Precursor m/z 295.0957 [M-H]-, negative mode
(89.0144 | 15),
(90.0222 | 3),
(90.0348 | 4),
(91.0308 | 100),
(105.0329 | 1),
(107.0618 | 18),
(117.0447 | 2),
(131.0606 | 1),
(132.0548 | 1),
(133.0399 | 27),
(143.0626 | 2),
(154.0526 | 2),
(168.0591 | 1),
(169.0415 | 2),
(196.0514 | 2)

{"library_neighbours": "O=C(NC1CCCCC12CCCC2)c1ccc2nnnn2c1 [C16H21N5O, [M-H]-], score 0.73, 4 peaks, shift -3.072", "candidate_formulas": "C13H16F4O3 (-2.0 ppm), C14H12N6O2 (+2.7 ppm), C9H12F4N6O (+7.1 ppm), C11H16N6O2S (-8.7 ppm); 43 CHNOPSFCl formulas within 10 ppm", "formula": "C14H12N6O2", "precursor_ion": "C14H11N6O2-", "fragments": "133.0399 C7H5N2O-, 107.0618 C6H7N2-, 90.0348 C6H4N-", "name": "N-(3-acetamidophenyl)-[1,2,3,4]tetrazolo[1,5-a]pyridine-6-carboxamide", "smiles": "CC(=O)Nc1cccc(NC(=O)c2ccc3nnnn3c2)c1", "instrument": "Bruker timsTOF Pro 2", "collision_energy": "60 eV", "ccs": "170.2"}
